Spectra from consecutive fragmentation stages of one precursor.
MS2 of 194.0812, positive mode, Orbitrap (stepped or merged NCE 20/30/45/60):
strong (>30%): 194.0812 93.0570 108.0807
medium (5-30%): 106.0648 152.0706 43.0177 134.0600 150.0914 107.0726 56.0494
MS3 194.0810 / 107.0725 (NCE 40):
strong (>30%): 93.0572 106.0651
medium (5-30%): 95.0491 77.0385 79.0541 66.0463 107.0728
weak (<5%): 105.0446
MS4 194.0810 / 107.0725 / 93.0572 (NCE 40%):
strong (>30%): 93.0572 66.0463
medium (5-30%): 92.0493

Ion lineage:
C10H12NO3+, minus C3H3O3 gives C7H9N+, minus CH2 gives C6H7N+
Adduct	[M+H]+
Formula	C10H11NO3
Smiles	CC(=O)N(C)c1ccc(C(=O)O)cc1
